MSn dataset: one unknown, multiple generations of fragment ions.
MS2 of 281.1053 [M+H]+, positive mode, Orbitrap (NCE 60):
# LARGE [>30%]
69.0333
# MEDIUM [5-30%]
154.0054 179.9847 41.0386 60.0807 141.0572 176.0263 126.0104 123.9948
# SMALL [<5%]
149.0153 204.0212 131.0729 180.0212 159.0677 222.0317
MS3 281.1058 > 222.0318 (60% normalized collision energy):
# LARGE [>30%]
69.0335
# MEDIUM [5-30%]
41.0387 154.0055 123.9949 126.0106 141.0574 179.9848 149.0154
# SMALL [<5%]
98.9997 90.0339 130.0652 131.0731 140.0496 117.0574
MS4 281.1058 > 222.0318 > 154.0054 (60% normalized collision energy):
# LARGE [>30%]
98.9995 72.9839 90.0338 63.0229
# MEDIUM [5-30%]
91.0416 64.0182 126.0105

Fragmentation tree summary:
C14H18ClN2O2+ -(C3H9N)-> C11H9ClNO2+ -(C4H4O)-> C7H5ClNO+
{"formula": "C14H17ClN2O2", "name": "4-chloro-2-cyclopropaneamido-N-(propan-2-yl)benzamide", "smiles": "CC(C)NC(=O)c1ccc(Cl)cc1NC(=O)C1CC1"}
